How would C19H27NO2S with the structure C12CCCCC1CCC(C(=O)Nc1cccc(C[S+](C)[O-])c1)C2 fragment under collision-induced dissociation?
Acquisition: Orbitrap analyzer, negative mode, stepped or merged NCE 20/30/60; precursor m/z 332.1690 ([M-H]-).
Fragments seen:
Abundant (above 30% of base peak): 269.1783 [C18H23NO-], 332.1685 [C19H26NO2S-]
Less abundant (5-30%): 105.0578 [C7H7N-], 132.0449 [C8H6NO-]
Low abundance (below 5%): 91.0422 [C6H5N-]
